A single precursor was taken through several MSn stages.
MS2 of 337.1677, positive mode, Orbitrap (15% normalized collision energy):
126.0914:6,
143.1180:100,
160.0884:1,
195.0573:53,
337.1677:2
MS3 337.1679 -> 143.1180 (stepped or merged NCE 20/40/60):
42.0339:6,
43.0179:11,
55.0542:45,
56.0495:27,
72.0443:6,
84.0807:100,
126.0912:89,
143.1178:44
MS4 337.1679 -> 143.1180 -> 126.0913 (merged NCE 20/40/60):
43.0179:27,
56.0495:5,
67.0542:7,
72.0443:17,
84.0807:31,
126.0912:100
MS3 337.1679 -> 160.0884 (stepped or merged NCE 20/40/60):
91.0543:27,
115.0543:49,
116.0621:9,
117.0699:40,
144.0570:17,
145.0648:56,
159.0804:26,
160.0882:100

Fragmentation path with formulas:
C18H26ClN2O2+ -(C11H11ClO)-> C7H15N2O+ -(H3N)-> C7H12NO+
ADDUCT: [M+H]+
FORMULA: C18H25ClN2O2
SMILES: COc1ccc2c(c1Cl)C(NC1CCN(C(C)=O)CC1)CCC2
